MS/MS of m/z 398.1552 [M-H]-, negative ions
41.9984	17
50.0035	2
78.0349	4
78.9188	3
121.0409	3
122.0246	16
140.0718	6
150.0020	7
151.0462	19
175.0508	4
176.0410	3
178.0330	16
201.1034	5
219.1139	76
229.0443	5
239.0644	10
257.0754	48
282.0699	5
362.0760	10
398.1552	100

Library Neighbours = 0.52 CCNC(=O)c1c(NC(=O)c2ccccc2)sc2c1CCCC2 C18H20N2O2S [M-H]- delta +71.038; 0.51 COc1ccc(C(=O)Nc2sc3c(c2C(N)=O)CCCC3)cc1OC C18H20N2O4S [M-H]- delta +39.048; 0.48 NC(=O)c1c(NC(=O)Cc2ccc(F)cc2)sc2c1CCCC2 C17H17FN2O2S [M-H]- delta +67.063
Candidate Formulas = C21H25N3O3S (+2.0 ppm), C20H27ClFNO4 (+3.0 ppm), C11H23F6N7S (-3.8 ppm); 57 CHNOPSFCl formulas within 5 ppm
Formula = C21H25N3O3S
Smiles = O=C(Nc1sc2c(c1C(=O)NC1CCC(O)CC1)CCCC2)c1cccnc1
Instrument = Orbitrap ID-X, MSn scans merged into one pseudo-MS2
Collision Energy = merged NCE 20/40/45/60
